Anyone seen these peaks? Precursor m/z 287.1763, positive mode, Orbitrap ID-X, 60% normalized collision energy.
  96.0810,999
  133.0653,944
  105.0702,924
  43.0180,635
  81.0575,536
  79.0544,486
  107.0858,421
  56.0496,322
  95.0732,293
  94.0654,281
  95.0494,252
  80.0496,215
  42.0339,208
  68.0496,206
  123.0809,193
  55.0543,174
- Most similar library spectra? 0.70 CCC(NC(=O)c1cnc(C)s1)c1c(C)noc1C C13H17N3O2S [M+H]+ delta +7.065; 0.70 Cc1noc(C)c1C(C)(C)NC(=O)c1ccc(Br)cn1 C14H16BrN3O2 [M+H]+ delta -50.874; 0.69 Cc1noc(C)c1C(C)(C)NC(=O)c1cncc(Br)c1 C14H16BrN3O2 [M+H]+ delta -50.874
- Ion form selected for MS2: [M+H]+
- Formula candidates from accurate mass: C12H25F3N2S (-0.1 ppm), C10H22N8S (+0.7 ppm), C15H27O3P (-2.6 ppm), C17H22N2O2 (+3.1 ppm), C16H27ClO2 (-3.3 ppm); 11 CHNOPSFCl formulas within 5 ppm
- Molecular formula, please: C17H22N2O2
- Assigned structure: CCC(NC(=O)c1ccc(C)cc1C)c1c(C)noc1C
